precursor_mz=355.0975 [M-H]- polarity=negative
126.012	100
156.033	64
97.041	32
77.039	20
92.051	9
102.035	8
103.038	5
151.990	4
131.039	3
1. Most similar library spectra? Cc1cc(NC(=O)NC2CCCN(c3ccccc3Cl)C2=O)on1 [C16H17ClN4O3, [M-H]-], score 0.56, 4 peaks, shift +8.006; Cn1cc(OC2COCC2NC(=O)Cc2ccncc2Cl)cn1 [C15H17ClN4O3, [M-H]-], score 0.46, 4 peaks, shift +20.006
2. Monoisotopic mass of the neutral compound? 356.1040
3. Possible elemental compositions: C18H17ClN4O2 (+2.2 ppm), C14H23Cl2FN2O3 (-6.2 ppm), C15H18ClF5N2 (-8.7 ppm); 110 CHNOPSFCl formulas within 10 ppm
4. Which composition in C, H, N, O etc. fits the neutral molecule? C18H17ClN4O2
5. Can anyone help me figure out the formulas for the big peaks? 151.990 C7H3ClNO-, 126.012 C6H5ClN-, 102.035 C7H4N-, 97.041 C4H5N2O-, 92.051 C6H6N-, 77.039 C6H5-
6. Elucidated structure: CCc1nnc(CNc2ccccc2C(=O)Nc2ccc(Cl)cc2)o1
7. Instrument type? Bruker timsTOF Pro 2
8. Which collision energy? 60 eV
9. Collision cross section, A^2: 183.2
